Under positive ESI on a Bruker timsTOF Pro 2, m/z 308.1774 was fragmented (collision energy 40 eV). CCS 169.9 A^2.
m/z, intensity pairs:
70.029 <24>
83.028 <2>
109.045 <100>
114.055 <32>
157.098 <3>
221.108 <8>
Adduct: [M+H]+
Formula: C16H22FN3O2
Smiles: O=C(N1CCOCC1)N1CCN(Cc2ccccc2F)CC1
